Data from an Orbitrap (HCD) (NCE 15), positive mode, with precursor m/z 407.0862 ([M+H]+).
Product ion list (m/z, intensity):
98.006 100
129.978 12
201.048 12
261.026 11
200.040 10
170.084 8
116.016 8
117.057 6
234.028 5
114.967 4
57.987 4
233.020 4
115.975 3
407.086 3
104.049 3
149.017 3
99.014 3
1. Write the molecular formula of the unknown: C18H14N8S2
2. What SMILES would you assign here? C(#CCSc1nnn(-c2ccccc2)n1)CSc1nnn(-c2ccccc2)n1
3. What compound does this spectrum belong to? 2-phenyl-5-({4-[(2-phenyl-2H-tetraazol-5-yl)sulfanyl]-2-butynyl}sulfanyl)-2H-tetraazole
